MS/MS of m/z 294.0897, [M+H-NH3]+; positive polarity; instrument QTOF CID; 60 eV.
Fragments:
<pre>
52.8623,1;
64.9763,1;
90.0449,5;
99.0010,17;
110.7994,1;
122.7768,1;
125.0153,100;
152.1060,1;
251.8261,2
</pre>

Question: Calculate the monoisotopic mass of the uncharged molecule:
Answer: 310.1084
Question: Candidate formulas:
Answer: C10H16F2N4O5 (+0.3 ppm), C15H19ClN2O3 (+1.8 ppm), C11H20F2N4S2 (-2.5 ppm), C7H17F3N4O6 (-3.4 ppm), C13H15FN4O4 (+4.0 ppm); 45 CHNOPSFCl formulas within 10 ppm
Question: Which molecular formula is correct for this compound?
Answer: C15H19ClN2O3
Question: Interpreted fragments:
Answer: 125.0153 C7H6Cl+, 90.0449 C7H6+
Question: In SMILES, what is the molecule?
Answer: COCC1(C(N)=O)CCCN1C(=O)c1cc(Cl)ccc1C
